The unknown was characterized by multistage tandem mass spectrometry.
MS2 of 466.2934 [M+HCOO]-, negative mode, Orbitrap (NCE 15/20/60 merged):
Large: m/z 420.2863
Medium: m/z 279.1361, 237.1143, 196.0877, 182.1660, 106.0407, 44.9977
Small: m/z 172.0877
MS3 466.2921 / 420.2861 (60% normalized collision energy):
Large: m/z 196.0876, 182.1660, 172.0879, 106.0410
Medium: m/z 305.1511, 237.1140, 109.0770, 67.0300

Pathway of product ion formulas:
C25H36N7O2-, minus CH2O2 gives C24H34N7-
1. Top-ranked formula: C24H35N7
2. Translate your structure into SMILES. CCN(CC)CCCC(C)Nc1nc(C)cc(Nc2ccc3nc(C)cc(N)c3c2)n1
